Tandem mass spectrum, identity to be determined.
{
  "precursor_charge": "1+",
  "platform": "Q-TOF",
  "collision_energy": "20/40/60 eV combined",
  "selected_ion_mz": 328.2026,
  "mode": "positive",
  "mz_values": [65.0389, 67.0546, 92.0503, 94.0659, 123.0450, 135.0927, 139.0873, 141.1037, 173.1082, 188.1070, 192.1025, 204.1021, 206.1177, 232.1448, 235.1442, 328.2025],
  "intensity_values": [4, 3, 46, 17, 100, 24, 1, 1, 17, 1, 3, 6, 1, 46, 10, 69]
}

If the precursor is [M+H]+, then M = 328.2026 - 1.0073 = 327.1953 Da.
27 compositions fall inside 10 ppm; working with C19H25N3O2 (+2.0 ppm; RDBE 9).
Main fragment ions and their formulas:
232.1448 C13H18N3O+, loss of C6H8O
173.1082 C11H13N2+, loss of C8H13NO2
135.0927 C8H11N2+, loss of C11H15NO2
123.0450 C7H7O2+, loss of C12H19N3
92.0503 C6H6N+, loss of C13H20N2O2
In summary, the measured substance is Cc1cc(C)c(C(=O)N2CCC(CN(C)Cc3cccnc3)C2)o1, of composition C19H25N3O2.
The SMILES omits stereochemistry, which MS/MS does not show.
